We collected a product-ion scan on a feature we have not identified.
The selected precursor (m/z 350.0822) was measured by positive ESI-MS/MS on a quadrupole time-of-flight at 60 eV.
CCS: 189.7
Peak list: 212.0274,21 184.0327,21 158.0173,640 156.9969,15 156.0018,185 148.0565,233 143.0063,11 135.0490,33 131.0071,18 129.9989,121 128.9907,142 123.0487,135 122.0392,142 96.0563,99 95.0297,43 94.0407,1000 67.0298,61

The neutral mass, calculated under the [M+H]+ assumption, is 350.0822 - 1.0073 = 349.0749 Da.
Formula: C15H13ClFN5O2, +2.1 ppm, RDBE 11 (one of 102 candidates at 10 ppm).
Top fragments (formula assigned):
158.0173 C7H6ClFN+, loss of C8H8N4O2
156.0018 C7H4ClFN+, loss of C8H10N4O2
148.0565 C9H7FN+, loss of C6H7ClN4O2
128.9907 C6H3ClF+, loss of C9H11N5O2
122.0392 C7H5FN+, loss of C8H9ClN4O2
Here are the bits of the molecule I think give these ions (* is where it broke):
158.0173 *CN(*)c1ccc(Cl)c(F)c1
156.0018 *CN(*)c1ccc(Cl)c(F)c1
128.9907 *c1ccc(Cl)c(F)c1
Final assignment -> 3-amino-N-[1-(4-chloro-3-fluorophenyl)-2-oxopyrrolidin-3-yl]pyrazine-2-carboxamide, C15H13ClFN5O2, Nc1nccnc1C(=O)NC1CCN(c2ccc(Cl)c(F)c2)C1=O
